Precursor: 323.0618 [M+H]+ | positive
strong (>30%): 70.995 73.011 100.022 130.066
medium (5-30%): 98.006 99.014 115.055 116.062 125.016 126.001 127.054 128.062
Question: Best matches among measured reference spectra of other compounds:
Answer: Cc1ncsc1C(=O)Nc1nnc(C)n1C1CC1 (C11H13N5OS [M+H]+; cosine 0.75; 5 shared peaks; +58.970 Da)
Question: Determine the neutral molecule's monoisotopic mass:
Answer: 322.0543
Question: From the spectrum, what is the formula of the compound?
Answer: C15H15ClN2O2S
Question: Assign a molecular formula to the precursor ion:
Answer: C15H16ClN2O2S+
Question: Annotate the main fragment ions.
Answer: 130.066 C9H8N+; 128.062 C10H8+; 100.022 C4H6NS+
Question: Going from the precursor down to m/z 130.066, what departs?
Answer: C6H8ClNO2S
Question: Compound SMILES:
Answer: Cc1ncsc1C(=O)NC1CCOC1c1ccc(Cl)cc1
Question: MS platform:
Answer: Bruker timsTOF Pro 2
Question: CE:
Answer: 60 eV
Question: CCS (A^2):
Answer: 178.9
